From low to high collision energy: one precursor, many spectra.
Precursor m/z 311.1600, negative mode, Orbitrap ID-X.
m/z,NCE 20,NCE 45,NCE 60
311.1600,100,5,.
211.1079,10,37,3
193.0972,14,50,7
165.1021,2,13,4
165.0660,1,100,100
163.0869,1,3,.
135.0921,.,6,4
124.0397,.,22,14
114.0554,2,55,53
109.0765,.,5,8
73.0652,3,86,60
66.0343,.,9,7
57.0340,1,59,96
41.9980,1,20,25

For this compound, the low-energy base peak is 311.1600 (C15H23N2O5-) and the high-energy base peak is 165.0660 (C8H9N2O2-).
Ion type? [M-H]-. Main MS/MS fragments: 211.1079 C10H15N2O3-; 193.0972 C10H13N2O2-; 165.1021 C9H13N2O-; 165.0660 C8H9N2O2-; 124.0397 C6H6NO2-; 114.0554 C5H8NO2-; 73.0652 C4H9O-; 57.0340 C3H5O-. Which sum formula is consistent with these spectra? C15H24N2O5. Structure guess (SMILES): CC(C)(C)OC(=O)N1CCCC1C(=O)N1CCCC1C(=O)O. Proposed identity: Boc-Pro-Pro-OH.
